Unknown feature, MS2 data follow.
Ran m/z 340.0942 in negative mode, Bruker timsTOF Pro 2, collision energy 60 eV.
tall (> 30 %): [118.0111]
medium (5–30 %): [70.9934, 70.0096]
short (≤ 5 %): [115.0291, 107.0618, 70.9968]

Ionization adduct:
[M-H]-
Assigned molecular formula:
C15H17F2N3O2S
Connectivity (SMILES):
Cc1nc(C2CC2)sc1C(=O)NC(C)(C)c1cc(C(F)F)on1
